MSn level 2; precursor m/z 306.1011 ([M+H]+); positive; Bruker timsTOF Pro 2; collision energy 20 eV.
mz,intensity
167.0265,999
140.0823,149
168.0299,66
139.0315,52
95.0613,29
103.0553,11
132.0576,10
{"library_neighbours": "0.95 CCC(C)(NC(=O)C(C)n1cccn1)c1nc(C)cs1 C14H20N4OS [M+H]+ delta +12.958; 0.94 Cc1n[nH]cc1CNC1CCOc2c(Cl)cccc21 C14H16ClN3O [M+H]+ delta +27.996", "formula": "C15H16ClN3O2", "precursor_ion": "C15H17ClN3O2+", "smiles": "Cc1cnn(CC(=O)NC2CCOc3c(Cl)cccc32)c1", "name": "N-(8-chloro-3,4-dihydro-2H-1-benzopyran-4-yl)-2-(4-methyl-1H-pyrazol-1-yl)acetamide"}
